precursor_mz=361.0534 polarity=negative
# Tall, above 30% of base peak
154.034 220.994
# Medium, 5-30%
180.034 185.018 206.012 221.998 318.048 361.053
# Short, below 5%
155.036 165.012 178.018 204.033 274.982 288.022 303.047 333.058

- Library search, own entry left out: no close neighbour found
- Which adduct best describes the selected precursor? [M-H]-
- Neutral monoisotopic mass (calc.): 362.0604
- Which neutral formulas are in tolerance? C16H15ClN4O2S (+0.7 ppm), C11H9F3N6O5 (+5.6 ppm), C23H16Cl2 (-6.2 ppm), C8H20Cl2N8S2 (-6.3 ppm); 153 CHNOPSFCl formulas within 10 ppm
- From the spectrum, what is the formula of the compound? C16H15ClN4O2S
- What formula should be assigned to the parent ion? C16H14ClN4O2S-
- Assign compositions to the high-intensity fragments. 318.048 C15H13ClN3OS-, 180.034 C8H7ClN3-, 154.034 C7H8NOS-
- Anyone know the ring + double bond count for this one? 11
- Structure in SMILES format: c1cc(Cl)c2c(c1)nc(NC(=O)c1csc(C3CCCO3)n1)n2C
- Which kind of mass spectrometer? Bruker timsTOF Pro 2
- Collision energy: 40 eV
- Collision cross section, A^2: 180.7
